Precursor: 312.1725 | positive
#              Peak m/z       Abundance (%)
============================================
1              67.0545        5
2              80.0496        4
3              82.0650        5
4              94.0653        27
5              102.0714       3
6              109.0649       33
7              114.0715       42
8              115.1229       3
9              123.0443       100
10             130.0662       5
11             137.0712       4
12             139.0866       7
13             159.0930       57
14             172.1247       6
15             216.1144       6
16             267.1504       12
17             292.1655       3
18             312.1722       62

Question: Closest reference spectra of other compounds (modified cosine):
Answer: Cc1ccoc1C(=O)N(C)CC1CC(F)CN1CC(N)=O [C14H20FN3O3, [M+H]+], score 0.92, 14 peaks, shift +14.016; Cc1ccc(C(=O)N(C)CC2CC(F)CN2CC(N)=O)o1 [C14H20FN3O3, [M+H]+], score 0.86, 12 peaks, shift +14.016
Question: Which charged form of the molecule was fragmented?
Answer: [M+H]+
Question: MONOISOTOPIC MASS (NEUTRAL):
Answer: 311.1645
Question: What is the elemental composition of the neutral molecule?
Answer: C15H22FN3O3
Question: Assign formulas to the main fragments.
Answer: 267.1504 C14H20FN2O2+; 216.1144 C9H15FN3O2+; 172.1247 C8H15FN3+; 159.0930 C7H12FN2O+; 139.0866 C7H11N2O+; 123.0443 C7H7O2+; 114.0715 C6H9FN+; 94.0653 C6H8N+
Question: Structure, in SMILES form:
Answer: Cc1cc(C)c(C(=O)N(C)CC2CC(F)CN2CC(N)=O)o1
Question: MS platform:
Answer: Bruker timsTOF Pro 2
Question: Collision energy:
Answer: 20/40/60 eV combined
Question: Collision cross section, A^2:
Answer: 170.5
